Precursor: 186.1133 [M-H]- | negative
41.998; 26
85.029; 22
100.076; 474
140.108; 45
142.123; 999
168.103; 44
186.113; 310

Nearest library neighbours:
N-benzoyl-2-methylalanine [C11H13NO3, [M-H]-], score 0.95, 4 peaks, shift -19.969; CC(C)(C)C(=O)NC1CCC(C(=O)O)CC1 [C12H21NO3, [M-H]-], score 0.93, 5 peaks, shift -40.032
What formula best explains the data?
C9H17NO3
Main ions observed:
168.103 C9H14NO2-, 142.123 C8H16NO-, 140.108 C8H14NO-, 100.076 C5H10NO-
What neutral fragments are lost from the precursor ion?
H2O (water) to 168.103; CO2 (carbon dioxide) to 142.123; CH2O2 (formic acid (or H2O + CO)) to 140.108
Ontology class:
Amino acids, peptides, and analogues
Compound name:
Pivagabine
Predicted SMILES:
CC(C)(C)C(=O)NCCCC(=O)O
Instrument:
Orbitrap ID-X
Which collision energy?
30% (normalized)
